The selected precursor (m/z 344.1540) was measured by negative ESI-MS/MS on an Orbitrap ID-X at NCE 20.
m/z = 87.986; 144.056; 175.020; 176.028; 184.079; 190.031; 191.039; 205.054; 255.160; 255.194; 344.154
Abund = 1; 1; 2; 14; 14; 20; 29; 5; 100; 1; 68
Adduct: [M-H]-
Candidate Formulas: C14H29F2NO2S2 (+1.4 ppm), C9H22ClF2N9O (+2.6 ppm), C17H23N5OS (-3.1 ppm), C11H22F3N5O4 (-3.2 ppm), C17H29ClNO2P (-3.4 ppm); 23 CHNOPSFCl formulas within 5 ppm
Formula: C17H23N5OS
Smiles: CC1CCCCC1NC(=O)CSc1nnc(-c2ccccc2)n1N
